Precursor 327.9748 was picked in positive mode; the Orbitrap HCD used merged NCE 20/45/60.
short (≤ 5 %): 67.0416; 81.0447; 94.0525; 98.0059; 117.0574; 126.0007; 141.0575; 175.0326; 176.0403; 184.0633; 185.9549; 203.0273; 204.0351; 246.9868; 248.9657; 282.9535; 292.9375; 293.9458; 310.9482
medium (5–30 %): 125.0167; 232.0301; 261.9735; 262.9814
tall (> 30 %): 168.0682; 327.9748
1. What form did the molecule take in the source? [M+H]+
2. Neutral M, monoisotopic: 326.9677
3. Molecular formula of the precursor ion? C11H11BrN3O2S+
4. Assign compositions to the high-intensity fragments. 293.9458 C11H7BrN2OS+, 232.0301 C11H8N2O2S+, 168.0682 C11H8N2+
5. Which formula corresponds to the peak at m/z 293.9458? C11H7BrN2OS+
6. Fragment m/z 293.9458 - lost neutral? H4NO
7. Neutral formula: C11H10BrN3O2S
8. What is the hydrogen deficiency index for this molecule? 8
9. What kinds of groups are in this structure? aniline nitrogen, sulfonamide, benzene ring, pyridine, aryl bromide
10. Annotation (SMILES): NS(=O)(=O)c1cnccc1Nc1cccc(Br)c1
11. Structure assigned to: 4-(3-bromoanilino)-3-pyridinesulfonamide
